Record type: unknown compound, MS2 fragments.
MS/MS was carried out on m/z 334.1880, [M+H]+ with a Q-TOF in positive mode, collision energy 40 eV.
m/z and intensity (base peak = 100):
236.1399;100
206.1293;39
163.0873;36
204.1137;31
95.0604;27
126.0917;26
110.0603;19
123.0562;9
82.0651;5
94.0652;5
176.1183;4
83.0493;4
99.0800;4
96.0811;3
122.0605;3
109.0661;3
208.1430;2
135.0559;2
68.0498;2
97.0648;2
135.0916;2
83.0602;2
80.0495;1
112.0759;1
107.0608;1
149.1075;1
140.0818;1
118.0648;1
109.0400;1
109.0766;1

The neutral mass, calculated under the [M+H]+ assumption, is 334.1880 - 1.0073 = 333.1807 Da.
A 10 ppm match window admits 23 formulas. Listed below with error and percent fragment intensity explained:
C16H23N5O3 +1.9 ppm, 100%
C14H25F2N5S +2.6 ppm, 78%
C10H24N9O2P +5.0 ppm, 100%
C11H21F2N9O -9.0 ppm, 91%
C14H22F3N5O +9.2 ppm, 91%
Equal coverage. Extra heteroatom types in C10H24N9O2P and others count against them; C16H23N5O3 stands (+1.9 ppm, RDBE 8).
Consistent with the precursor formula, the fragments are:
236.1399 C12H18N3O2+, loss of C4H6N2O
206.1293 C11H16N3O+, loss of C5H8N2O2
204.1137 C11H14N3O+, loss of C5H10N2O2
163.0873 C9H11N2O+, loss of C7H13N3O2
126.0917 C7H12NO+, loss of C9H12N4O2
110.0603 C6H8NO+, loss of C10H16N4O2
95.0604 C5H7N2+, loss of C11H17N3O3
Which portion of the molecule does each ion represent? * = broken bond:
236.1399 *CN1CCC(OC)(c2nc(C3CC3)no2)CC1
206.1293 *CN1CCC(*)(c2nc(C3CC3)no2)CC1
204.1137 *CN1CCC(*)(c2nc(C3CC3)no2)CC1
126.0917 *CN1CCC(*)(OC)CC1
Confirmed: C1(c2noc(C3(OC)CCN(Cc4nc(CC)no4)CC3)n2)CC1 (C16H23N5O3).
